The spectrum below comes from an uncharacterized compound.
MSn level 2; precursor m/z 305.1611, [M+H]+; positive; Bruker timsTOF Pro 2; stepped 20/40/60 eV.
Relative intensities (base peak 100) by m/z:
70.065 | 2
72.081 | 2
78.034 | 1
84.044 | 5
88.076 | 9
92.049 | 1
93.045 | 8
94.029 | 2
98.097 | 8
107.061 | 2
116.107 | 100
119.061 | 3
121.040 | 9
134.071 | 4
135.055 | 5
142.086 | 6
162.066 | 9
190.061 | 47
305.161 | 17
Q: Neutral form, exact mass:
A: 304.1535
Q: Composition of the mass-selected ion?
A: C15H21N4O3+
Q: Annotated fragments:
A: 190.061 C9H8N3O2+, 162.066 C8H8N3O+, 142.086 C7H12NO2+, 121.040 C6H5N2O+, 116.107 C6H14NO+, 98.097 C6H12N+, 93.045 C5H5N2+, 88.076 C4H10NO+
Q: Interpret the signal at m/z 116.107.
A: C6H14NO+
Q: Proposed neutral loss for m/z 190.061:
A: C6H13NO
Q: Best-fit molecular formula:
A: C15H20N4O3
Q: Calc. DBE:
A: 8
Q: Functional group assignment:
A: urea; furan; pyrazole
Q: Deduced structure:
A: CC1COCCCN1C(=O)Nc1cn(C)nc1-c1ccco1
